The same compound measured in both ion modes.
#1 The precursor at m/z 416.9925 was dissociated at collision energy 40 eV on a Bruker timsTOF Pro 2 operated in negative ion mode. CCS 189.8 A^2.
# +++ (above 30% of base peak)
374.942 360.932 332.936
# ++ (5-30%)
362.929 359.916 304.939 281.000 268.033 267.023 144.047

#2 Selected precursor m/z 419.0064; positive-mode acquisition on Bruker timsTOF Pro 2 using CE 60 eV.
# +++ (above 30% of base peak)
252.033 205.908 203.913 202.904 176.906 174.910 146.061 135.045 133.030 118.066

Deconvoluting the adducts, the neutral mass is 417.9998 from 416.9925 as [M-H]-, 417.9991 from 419.0064 as [M+H]+.
FORMULA	C18H15BrN2O3S
FRAGMENTS	from the [M-H]- precursor, 360.932 C14H6BrN2O3S-; 268.033 C14H8N2O2S-
SMILES	C=CCOc1ccc(C=Cc2nc3sc(Br)cc3c(=O)[nH]2)cc1OC
